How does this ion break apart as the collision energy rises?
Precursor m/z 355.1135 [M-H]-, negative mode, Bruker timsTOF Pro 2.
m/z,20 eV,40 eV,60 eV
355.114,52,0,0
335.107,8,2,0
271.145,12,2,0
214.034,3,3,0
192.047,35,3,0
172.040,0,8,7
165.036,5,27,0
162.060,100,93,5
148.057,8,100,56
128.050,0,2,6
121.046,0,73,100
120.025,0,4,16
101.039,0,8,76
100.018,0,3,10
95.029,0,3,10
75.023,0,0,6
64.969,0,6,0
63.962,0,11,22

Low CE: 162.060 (C6H12NO2S-) most intense. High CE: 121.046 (C8H6F-) most intense.
Question: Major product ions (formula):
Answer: 192.047 C10H7FNO2-, 165.036 C9H6FO2-, 162.060 C6H12NO2S-, 148.057 C9H7FN-, 121.046 C8H6F-, 120.025 C7H3FN-, 101.039 C8H5-, 95.029 CH7N2OS-
Question: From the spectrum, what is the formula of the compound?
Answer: C16H21FN2O4S
Question: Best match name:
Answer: 5-fluoro-2-[(3-methylpiperidin-1-yl)sulfonyl]-1,2,3,4-tetrahydroisoquinoline-8-carboxylic acid
Question: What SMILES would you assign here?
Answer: CC1CCCN(S(=O)(=O)N2CCc3c(F)ccc(C(=O)O)c3C2)C1
